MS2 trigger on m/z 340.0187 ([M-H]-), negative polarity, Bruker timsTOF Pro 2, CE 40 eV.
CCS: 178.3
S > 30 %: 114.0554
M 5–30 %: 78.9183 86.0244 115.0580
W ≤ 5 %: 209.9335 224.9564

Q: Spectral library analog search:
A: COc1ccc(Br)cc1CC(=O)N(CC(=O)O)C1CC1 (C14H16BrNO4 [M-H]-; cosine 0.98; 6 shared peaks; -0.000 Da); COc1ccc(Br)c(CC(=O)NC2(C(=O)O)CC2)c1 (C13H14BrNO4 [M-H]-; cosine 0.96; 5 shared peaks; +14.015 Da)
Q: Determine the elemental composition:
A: C14H16BrNO4
Q: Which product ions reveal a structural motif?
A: 78.9183 = bromide
Q: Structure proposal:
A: c1(CC(=O)N(CC(=O)O)C2CC2)cc(OC)ccc1Br
